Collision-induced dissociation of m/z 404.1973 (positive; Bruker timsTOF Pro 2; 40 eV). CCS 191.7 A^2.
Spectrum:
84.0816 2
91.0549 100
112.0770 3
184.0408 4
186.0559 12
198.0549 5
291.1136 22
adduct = [M+H]+
formula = C24H25N3O3
smiles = CN(CC1CC1)C(=O)C12CCC(=O)N1c1ccccc1C(=O)N2Cc1ccccc1
